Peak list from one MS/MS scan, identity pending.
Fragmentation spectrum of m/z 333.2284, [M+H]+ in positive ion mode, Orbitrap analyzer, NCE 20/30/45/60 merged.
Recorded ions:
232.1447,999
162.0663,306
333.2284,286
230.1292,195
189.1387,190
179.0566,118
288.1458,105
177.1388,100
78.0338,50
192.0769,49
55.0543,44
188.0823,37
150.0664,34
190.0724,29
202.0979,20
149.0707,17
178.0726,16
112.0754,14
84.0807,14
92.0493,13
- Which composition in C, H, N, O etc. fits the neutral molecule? C18H28N4O2
- Molecular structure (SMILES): CC1CCN(c2ccc(CNC(=O)N3CCC(O)CC3)cn2)CC1
